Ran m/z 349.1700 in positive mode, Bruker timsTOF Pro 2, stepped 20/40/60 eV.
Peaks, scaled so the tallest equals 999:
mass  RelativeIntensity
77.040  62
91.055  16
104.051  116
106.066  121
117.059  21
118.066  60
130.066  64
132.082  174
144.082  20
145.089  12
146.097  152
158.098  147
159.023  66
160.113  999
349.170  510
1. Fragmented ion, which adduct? [M+H]+
2. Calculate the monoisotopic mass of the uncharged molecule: 348.1620
3. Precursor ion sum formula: C17H25N4O2S+
4. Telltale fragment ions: 77.040 = phenyl
5. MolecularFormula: C17H24N4O2S
6. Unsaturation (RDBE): 8
7. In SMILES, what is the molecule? CCn1cc(S(=O)(=O)N(C)C2CCCN(c3ccccc3)C2)cn1
8. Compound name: 1-ethyl-N-methyl-N-(1-phenylpiperidin-3-yl)-1H-pyrazole-4-sulfonamide
